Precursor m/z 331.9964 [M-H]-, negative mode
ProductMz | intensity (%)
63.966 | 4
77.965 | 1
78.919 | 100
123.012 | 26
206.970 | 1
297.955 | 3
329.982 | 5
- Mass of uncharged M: 333.0034
- Which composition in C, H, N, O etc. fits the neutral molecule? C12H16BrNO3S
- Assign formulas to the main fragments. 123.012 C3H7O3S-, 78.919 Br-
- The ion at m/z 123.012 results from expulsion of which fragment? C9H8BrN
- Diagnostic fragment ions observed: 78.919 = bromide
- Which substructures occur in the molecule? methoxy; sulfonamide; benzene ring; aryl bromide
- Structural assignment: COCCS(=O)(=O)NC1(c2ccc(Br)cc2)CC1
- Which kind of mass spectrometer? Bruker timsTOF Pro 2
- Collision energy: 40 eV
- Collision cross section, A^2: 166.9
